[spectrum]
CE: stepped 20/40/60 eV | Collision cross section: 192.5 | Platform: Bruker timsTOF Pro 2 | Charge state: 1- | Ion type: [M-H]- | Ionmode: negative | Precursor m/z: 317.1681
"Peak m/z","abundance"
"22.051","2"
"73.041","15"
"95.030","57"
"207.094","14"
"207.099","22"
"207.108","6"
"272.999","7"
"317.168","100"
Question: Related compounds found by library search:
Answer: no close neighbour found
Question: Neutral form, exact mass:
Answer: 318.1744
Question: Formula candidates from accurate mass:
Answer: C15H24F2N2O3 (-0.4 ppm), C18H23FN2O2 (+3.2 ppm), C12H25F3N2O4 (-4.0 ppm); 27 CHNOPSFCl formulas within 10 ppm
Question: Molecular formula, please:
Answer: C18H23FN2O2
Question: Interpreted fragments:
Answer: 207.094 C11H12FN2O-, 95.030 C6H4F-, 73.041 C2H5N2O-
Question: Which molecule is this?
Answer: 2-cyclopentyl-N-({[2-(4-fluorophenyl)cyclopropyl]carbamoyl}methyl)acetamide
Question: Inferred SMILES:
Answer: C1CCC(CC(=O)NCC(=O)NC2CC2c2ccc(F)cc2)C1
